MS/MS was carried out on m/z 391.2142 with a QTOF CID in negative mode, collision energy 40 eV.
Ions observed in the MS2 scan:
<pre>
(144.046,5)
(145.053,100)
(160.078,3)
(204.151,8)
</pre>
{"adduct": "[M-H]-", "neutral_mass": "392.2212", "fragments": "204.151 C12H18N3-; 144.046 C9H6NO-", "formula": "C23H28N4O2", "groups": "amide, methoxy, tertiary amine, aniline nitrogen, benzene ring, indole, piperazine", "smiles": "COc1cccc2[nH]cc(CC(=O)Nc3cc(C)cc(N4CCN(C)CC4)c3)c12"}
